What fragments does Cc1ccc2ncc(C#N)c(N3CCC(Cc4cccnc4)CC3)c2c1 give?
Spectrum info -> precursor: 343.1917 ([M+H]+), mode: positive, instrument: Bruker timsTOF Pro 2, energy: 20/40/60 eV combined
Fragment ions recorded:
130.066	2
171.093	5
181.065	11
183.090	2
184.088	4
195.088	3
196.088	15
197.097	3
218.084	2
232.098	2
233.108	24
248.119	3
250.135	11
300.151	5
326.166	2
343.194	100
CCS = 189.3
